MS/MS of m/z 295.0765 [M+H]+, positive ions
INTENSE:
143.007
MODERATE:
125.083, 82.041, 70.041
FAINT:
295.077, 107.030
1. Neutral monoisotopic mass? 294.0684
2. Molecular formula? C13H12ClFN4O
3. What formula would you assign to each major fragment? 143.007 C7H5ClF+; 70.041 C2H4N3+
4. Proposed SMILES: O=C(Cc1c(F)cccc1Cl)N1CCn2cnnc2C1
5. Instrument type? Bruker timsTOF Pro 2
6. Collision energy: 40 eV
7. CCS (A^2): 163.4
